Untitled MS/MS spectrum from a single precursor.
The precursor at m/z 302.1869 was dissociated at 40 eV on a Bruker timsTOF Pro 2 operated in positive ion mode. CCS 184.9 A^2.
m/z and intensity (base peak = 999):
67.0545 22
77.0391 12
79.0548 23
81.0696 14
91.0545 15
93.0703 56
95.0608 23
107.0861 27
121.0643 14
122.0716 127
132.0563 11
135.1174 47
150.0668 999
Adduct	[M+H]+
Formula	C17H23N3O2
Smiles	O=C1CN(C(=O)CCCC2CCCCC2)c2ccncc2N1
